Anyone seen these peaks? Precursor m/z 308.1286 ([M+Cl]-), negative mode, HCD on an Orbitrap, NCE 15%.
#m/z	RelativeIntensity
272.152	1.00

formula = C14H19N5O
neutral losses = ClH (hydrogen chloride) to 272.152
smiles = O=c1cc(C)nc(CNc2cc(CC(C)C)ncn2)[nH]1
